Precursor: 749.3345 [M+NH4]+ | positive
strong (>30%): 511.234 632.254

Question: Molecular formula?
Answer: C35H46FN5O9S
Question: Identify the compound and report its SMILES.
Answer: c1(F)cccc2c1CN(C(=O)OC1CC3C(=O)NC4(C(=O)NS(=O)(=O)C5CC5)CC4C=CCCCCCC(NC(=O)OC(C)(C)C)C(=O)N3C1)C2
Question: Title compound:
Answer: Danoprevir
Question: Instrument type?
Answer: Orbitrap ID-X
Question: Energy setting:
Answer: NCE 20
